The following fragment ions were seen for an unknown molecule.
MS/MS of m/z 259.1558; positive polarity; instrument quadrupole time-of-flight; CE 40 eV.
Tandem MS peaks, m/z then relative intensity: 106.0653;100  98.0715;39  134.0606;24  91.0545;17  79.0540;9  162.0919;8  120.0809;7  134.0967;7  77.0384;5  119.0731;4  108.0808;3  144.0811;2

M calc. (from [M+H]+): 259.1558 - 1.0073 = 258.1485 Da
Tolerance 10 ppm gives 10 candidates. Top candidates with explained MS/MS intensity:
C6H20ClFN8 +0.7 ppm, 70%
C14H18N4O +1.8 ppm, 100%
C11H19FN4O2 -2.6 ppm, 85%
C12H23N2O2P -4.6 ppm, 78%
C7H15FN10 +7.8 ppm, 86%
m/z 162.0919: C10H12NO+ (C14H18N4O); unassigned (C7H15FN10).
C14H18N4O was retained as the molecular formula: +1.8 ppm, RDBE 8, best fragment agreement.
Sub-formulas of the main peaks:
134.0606 C8H8NO+, loss of C6H11N3
106.0653 C7H8N+, loss of C7H11N3O
98.0715 C4H8N3+, loss of C10H11NO
91.0545 C7H7+, loss of C7H12N4O
79.0540 C6H7+, loss of C8H12N4O
Fragmentation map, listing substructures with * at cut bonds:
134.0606 *C(=O)Nc1ccc(C)cc1
106.0653 *Nc1ccc(C)cc1
98.0715 *n1nc(C)nc1C
91.0545 *c1ccc(C)cc1
Assigned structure Cc1ccc(NC(=O)CCn2nc(C)nc2C)cc1; molecular formula C14H18N4O.
